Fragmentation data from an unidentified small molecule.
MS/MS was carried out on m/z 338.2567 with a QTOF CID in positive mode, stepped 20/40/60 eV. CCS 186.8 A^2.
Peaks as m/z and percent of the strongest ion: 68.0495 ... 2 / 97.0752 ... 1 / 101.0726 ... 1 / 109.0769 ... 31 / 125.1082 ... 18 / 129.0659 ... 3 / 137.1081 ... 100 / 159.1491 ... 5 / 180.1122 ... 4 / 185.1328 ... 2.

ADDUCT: [M+H]+
FORMULA: C17H31N5O2
NAME: N-tert-butyl-2-[ethyl({[(1-ethyl-3,5-dimethyl-1H-pyrazol-4-yl)methyl]carbamoyl})amino]acetamide
SMILES: CCN(CC(=O)NC(C)(C)C)C(=O)NCc1c(C)nn(CC)c1C
